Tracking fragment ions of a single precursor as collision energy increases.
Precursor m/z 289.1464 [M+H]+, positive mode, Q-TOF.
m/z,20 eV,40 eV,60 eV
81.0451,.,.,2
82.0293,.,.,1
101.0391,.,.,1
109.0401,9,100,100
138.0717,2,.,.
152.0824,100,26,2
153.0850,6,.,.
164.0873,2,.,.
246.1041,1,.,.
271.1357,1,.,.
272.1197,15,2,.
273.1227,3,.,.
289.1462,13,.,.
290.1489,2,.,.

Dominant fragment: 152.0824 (C7H10N3O+) at low energy, 109.0401 (C5H5N2O+) at high energy.
1. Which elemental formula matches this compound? C15H17FN4O
2. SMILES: Cn1nccc1C(=O)N1CCNCC1c1cccc(F)c1
